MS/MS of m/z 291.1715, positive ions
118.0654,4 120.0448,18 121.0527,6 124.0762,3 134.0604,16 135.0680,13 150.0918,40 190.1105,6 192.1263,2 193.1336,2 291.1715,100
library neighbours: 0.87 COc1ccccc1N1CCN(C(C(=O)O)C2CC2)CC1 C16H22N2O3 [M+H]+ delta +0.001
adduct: [M+H]+
formula: C16H22N2O3
rdbe: 7
smiles: COc1ccccc1N1CCN(CC2CC2C(=O)O)CC1
instrument: Bruker timsTOF Pro 2
collision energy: stepped 20/40/60 eV
